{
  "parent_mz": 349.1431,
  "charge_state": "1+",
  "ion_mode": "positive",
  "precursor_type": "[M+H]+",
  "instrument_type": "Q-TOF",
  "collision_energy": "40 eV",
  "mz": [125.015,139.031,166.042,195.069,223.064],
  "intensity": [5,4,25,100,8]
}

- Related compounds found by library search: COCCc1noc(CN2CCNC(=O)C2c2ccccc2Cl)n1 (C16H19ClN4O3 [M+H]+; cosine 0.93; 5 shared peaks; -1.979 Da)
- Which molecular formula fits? C17H21ClN4O2
- MS2 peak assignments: 223.064 C11H12ClN2O+; 195.069 C10H12ClN2+; 166.042 C9H9ClN+; 125.015 C7H6Cl+
- Structure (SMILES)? CCCCc1noc(CN2CCNC(=O)C2c2ccccc2Cl)n1
